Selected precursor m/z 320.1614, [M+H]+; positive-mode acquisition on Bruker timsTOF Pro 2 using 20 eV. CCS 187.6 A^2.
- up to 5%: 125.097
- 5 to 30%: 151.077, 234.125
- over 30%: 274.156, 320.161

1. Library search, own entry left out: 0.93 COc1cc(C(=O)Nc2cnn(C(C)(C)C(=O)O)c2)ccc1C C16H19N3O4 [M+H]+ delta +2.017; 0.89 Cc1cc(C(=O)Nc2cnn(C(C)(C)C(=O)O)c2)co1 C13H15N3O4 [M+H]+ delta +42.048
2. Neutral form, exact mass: 319.1532
3. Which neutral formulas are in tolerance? C16H21N3O4 (+2.9 ppm), C14H26FN3S2 (-3.4 ppm), C13H25N3O4S (-7.7 ppm); 31 CHNOPSFCl formulas within 10 ppm
4. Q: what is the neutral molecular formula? C16H21N3O4
5. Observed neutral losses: CH2O2 (formic acid (or H2O + CO)) to 274.156
6. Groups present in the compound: carboxylic acid, amide, furan, pyrazole
7. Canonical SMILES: Cc1oc(C(C)C)cc1C(=O)Nc1cnn(C(C)(C)C(=O)O)c1
